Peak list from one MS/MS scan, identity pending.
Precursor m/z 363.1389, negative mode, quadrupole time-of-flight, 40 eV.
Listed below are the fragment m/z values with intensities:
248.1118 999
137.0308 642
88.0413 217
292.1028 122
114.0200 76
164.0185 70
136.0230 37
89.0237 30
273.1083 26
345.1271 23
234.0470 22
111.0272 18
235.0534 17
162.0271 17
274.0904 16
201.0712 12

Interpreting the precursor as [M-H]- gives M = 363.1389 + 1.0073, i.e. 364.1462 Da.
Taking C18H24N2O4S from the 92 candidates at 10 ppm (+1.4 ppm error, RDBE 8).
Peak-by-peak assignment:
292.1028 C15H18NO3S-, loss of C3H5NO
248.1118 C14H18NOS-, loss of C4H5NO3
164.0185 C8H6NOS-, loss of C10H17NO3
137.0308 C7H7NS-, loss of C11H16NO4
136.0230 C7H6NS-, loss of C11H17NO4
114.0200 C4H4NO3-, loss of C14H19NOS
88.0413 C3H6NO2-, loss of C15H17NO2S
Bond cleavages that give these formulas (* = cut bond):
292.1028 *OC(=O)c1c(NC(=O)C2CCCCC2)sc2c1CCC2
248.1118 *c1c(NC(=O)C2CCCCC2)sc2c1CCC2
137.0308 *Nc1sc2c(c1*)CCC2
136.0230 *Nc1sc2c(c1*)CCC2
Everything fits 1-carbamoylethyl 2-cyclohexaneamido-4H,5H,6H-cyclopenta[b]thiophene-3-carboxylate, C18H24N2O4S, SMILES CC(OC(=O)c1c(NC(=O)C2CCCCC2)sc2c1CCC2)C(N)=O.
